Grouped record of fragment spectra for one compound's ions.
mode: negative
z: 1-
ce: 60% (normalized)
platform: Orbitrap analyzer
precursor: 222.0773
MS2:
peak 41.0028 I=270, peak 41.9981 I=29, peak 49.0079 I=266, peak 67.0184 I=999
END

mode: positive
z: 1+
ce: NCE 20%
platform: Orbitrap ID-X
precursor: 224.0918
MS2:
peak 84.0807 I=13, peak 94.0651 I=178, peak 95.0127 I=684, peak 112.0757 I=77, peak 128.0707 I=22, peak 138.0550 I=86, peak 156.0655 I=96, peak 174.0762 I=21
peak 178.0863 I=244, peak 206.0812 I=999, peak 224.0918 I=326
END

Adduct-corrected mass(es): 223.0846 from 222.0773 as [M-H]-, 223.0845 from 224.0918 as [M+H]+.
1. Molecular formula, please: C11H13NO4
2. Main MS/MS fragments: from the [M+H]+ precursor, 206.0812 C11H12NO3+; 178.0863 C10H12NO2+; 156.0655 C7H10NO3+; 95.0127 C5H3O2+; 94.0651 C6H8N+
3. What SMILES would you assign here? C1CC(C(=O)O)CN(C(=O)c2ccco2)C1
